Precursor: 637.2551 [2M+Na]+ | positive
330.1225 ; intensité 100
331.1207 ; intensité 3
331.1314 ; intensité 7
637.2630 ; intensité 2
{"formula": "C15H18FN3O3", "fragments": "330.1225 C15H18FN3NaO3+", "rdbe": "8", "instrument": "Bruker timsTOF Pro 2", "collision_energy": "20 eV", "ccs": "242.3"}
